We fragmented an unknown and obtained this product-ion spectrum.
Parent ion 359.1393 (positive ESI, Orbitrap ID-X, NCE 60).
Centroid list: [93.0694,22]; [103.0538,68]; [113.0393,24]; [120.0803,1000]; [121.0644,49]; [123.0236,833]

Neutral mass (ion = [M+H]+): 359.1393 - 1.0073 = 358.1320 Da.
formula_candidates=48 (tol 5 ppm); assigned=C19H19FN2O4; error=-2.4 ppm; rdbe=11
Assign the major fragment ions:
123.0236 C7H4FO+, loss of C12H16N2O3
121.0644 C8H9O+, loss of C11H11FN2O3
120.0803 C8H10N+, loss of C11H10FNO4; phenylalanine immonium
103.0538 C8H7+, loss of C11H13FN2O4
Cleavage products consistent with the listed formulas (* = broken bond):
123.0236 *C(=O)c1ccc(F)cc1
120.0803 *NC(*)Cc1ccccc1
103.0538 *C(*)Cc1ccccc1
Candidate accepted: COC(=O)C(Cc1ccccc1)NC(=O)CNC(=O)c1ccc(F)cc1, C19H19FN2O4.
